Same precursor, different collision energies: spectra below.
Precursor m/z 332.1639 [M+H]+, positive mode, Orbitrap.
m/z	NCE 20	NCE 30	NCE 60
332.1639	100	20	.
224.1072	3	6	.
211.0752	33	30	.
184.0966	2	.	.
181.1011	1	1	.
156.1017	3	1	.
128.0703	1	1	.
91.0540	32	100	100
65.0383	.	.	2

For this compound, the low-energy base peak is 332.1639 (C22H22NO2+) and the high-energy base peak is 91.0540 (C7H7+).
Q: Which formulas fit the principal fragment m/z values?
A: 211.0752 C14H11O2+; 91.0540 C7H7+
Q: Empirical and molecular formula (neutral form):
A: C22H21NO2
Q: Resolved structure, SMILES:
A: CN(Cc1ccccc1)C(=O)c1ccc(OCc2ccccc2)cc1
